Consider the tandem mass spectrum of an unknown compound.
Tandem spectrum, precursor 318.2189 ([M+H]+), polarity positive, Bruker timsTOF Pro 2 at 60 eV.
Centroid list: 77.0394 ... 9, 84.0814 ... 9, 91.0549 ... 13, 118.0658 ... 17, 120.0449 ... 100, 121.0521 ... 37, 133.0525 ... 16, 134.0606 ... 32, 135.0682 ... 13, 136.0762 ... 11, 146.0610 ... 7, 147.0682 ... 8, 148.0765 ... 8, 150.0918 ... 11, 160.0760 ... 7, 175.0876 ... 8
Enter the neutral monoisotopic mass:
317.2103
Which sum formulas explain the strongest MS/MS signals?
134.0606 C8H8NO+, 133.0525 C8H7NO+, 120.0449 C7H6NO+, 118.0658 C8H8N+, 91.0549 C7H7+
For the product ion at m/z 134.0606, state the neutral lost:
C10H20N2O
Indicative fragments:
77.0394 = phenyl
Elemental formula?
C18H27N3O2
Total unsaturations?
7
Propose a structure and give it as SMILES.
COc1ccccc1N1CCC(C)N(CC(=O)NC2CC2)CC1
What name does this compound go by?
N-cyclopropyl-2-[4-(2-methoxyphenyl)-7-methyl-1,4-diazepan-1-yl]acetamide
